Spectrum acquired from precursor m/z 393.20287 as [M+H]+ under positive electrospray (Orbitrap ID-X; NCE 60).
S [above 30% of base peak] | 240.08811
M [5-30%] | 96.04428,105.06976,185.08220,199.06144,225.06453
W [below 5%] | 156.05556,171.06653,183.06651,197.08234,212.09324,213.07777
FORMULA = C21H24N6O2
SMILES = COC1C2CC3CN(C(=O)Nc4c(-c5cnn(C)c5)nc5ccccn45)C1C3C2
